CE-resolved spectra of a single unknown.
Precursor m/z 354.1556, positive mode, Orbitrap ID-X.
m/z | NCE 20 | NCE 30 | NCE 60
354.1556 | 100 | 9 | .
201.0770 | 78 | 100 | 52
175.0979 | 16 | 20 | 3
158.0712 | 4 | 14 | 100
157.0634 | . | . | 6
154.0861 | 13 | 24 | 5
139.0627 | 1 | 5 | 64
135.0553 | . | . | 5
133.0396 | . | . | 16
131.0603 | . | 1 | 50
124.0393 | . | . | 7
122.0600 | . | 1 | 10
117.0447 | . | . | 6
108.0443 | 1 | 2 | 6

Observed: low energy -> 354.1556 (C18H20N5O3+) base peak; high energy -> 158.0712 (C9H8N3+) base peak.
Name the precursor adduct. [M+H]+. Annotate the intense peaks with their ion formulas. 201.0770 C10H9N4O+, 175.0979 C9H11N4+, 158.0712 C9H8N3+, 154.0861 C8H12NO2+, 139.0627 C7H9NO2+, 133.0396 C7H5N2O+, 131.0603 C8H7N2+. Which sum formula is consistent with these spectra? C18H19N5O3. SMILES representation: COc1ccc(OC)c(NC(=O)NCc2cccnc2-n2ccnc2)c1.
